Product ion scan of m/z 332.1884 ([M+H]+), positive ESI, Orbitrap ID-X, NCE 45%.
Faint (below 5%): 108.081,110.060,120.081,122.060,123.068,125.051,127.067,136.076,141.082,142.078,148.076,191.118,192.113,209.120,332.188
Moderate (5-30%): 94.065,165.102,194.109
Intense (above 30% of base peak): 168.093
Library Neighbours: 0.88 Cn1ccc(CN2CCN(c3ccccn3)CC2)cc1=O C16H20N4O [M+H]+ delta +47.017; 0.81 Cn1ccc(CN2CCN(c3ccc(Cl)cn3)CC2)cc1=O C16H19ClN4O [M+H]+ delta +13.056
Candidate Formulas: C17H22FN5O (+0.9 ppm), C19H26ClN3 (-1.2 ppm), C14H23F2N5O2 (-2.6 ppm), C9H26FN7O3S (+2.8 ppm), C15H27FN3O2P (-4.1 ppm); 13 CHNOPSFCl formulas within 5 ppm
Formula: C17H22FN5O
Smiles: Cc1nc(C)c(F)c(N2CCN(Cc3ccn(C)c(=O)c3)CC2)n1
Name: 4-{[4-(5-fluoro-2,6-dimethylpyrimidin-4-yl)piperazin-1-yl]methyl}-1-methyl-1,2-dihydropyridin-2-one
